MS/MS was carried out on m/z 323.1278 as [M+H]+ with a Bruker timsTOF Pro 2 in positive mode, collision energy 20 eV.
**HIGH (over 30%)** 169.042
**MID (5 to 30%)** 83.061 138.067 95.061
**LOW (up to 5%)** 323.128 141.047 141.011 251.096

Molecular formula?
C15H19ClN4O2
Proposed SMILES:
CCOc1cc(Cl)ccc1CNC(=O)NCc1cnn(C)c1
State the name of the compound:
1-[(4-chloro-2-ethoxyphenyl)methyl]-3-[(1-methyl-1H-pyrazol-4-yl)methyl]urea
